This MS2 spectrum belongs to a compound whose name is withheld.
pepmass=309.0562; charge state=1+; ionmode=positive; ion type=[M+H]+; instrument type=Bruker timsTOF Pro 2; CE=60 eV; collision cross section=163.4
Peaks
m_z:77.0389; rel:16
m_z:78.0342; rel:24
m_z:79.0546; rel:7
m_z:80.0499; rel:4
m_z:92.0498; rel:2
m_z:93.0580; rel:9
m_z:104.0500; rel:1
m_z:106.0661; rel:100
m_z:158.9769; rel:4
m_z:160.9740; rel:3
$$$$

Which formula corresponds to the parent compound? C15H14Cl2N2O
Putative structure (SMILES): c1ncccc1CCNC(=O)Cc1c(Cl)cccc1Cl
